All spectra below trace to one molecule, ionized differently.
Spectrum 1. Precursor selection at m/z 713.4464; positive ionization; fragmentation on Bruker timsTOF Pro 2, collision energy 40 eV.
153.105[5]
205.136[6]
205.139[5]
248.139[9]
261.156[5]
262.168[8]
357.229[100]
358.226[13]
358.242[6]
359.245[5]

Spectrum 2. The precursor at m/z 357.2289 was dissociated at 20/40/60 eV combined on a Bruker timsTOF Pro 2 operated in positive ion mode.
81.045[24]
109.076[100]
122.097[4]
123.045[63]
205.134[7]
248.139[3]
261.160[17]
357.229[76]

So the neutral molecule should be 356.2196 from 713.4464 as [2M+H]+; 356.2216 from 357.2289 as [M+H]+.
- Identify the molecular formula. C20H28N4O2
- Give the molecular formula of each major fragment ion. from the [2M+H]+ precursor, 357.229 C20H29N4O2+; 248.139 C13H18N3O2+
- Which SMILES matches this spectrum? CCn1ccnc1CN(C(=O)c1oc(C)cc1C)C1CC12CCNCC2
